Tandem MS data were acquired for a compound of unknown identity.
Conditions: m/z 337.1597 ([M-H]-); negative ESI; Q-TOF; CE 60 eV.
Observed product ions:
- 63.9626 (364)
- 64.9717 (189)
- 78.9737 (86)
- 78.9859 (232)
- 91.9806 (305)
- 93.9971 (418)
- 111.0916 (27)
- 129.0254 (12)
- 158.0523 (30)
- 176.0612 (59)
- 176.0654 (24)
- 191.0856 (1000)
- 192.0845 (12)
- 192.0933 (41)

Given [M-H]-, one obtains M = 337.1597 + 1.0073 = 338.1670 Da.
Of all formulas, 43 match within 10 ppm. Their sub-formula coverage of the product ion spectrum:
C17H26N2O3S +1.7 ppm, 100%
C14H27FN2O4S -1.7 ppm, 99%
C11H27N6O2PS +4.7 ppm, 100%
C10H23FN8O2S +6.2 ppm, 100%
C14H30N2O3S2 -8.3 ppm, 99%
The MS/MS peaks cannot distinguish C17H26N2O3S from C11H27N6O2PS. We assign C17H26N2O3S (+1.7 ppm error, RDBE 6).
So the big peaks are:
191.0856 C7H15N2O2S-, loss of C10H10O
93.9971 CH4NO2S-, loss of C16H21NO
91.9806 CH2NO2S-, loss of C16H23NO
78.9859 CH3O2S-, loss of C16H22N2O
63.9626 O2S-, loss of C17H25N2O
These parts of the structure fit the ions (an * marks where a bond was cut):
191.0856 *N1CCCC(CNS(C)(=O)=O)C1
93.9971 *NS(C)(=O)=O
91.9806 *NS(C)(=O)=O
78.9859 *S(C)(=O)=O
Identified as CCc1ccc(CC(=O)N2CCCC(CNS(C)(=O)=O)C2)cc1 (molecular formula C17H26N2O3S).
